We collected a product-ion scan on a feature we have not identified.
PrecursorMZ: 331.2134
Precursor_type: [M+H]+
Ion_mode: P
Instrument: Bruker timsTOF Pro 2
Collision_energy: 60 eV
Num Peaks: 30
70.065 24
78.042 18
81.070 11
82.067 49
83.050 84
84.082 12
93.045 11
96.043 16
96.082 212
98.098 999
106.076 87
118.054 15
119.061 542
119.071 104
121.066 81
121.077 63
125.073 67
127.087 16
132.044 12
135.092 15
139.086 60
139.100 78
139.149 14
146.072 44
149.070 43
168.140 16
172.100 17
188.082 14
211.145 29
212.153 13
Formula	C18H26N4O2
Smiles	O=C(NC1CCN(CC2CCOC2)CC1)c1ccnc(C2CC2)n1
